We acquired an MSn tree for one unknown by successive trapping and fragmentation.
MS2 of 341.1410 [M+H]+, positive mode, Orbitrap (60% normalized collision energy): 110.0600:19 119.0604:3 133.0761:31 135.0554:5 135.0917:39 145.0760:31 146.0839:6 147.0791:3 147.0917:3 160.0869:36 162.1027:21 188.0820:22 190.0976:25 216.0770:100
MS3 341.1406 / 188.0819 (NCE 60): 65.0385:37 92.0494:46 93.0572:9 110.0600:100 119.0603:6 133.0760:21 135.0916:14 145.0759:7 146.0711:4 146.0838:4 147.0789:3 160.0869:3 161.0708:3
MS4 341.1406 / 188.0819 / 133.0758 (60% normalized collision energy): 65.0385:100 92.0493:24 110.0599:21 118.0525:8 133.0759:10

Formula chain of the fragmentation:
C18H18FN4O2+, minus C8H8FNO gives C10H10N3O+, minus C2HNO gives C8H9N2+
What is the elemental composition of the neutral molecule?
C18H17FN4O2
Molecular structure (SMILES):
c1c(C)ccn2c(=O)c(NC(=O)Nc3ccc(C)c(F)c3)c(C)nc12
